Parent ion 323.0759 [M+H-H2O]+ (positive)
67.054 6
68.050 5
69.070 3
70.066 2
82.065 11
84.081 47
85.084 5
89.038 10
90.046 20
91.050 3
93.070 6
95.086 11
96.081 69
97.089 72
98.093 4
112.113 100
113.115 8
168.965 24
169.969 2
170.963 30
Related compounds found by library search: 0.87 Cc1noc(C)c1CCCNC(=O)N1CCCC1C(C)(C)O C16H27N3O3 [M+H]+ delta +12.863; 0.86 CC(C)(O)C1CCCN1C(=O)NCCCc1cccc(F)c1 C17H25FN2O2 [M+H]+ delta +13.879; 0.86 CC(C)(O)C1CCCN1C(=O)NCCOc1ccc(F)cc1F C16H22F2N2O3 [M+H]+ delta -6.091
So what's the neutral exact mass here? 340.0786
Determine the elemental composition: C15H21BrN2O2
What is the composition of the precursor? C15H20BrN2O+
Sum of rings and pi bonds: 6
Deduced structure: CC(C)(O)C1CCCN1C(=O)NCc1ccc(Br)cc1
Which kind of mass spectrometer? Bruker timsTOF Pro 2
Which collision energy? 60 eV
CCS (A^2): 169.4
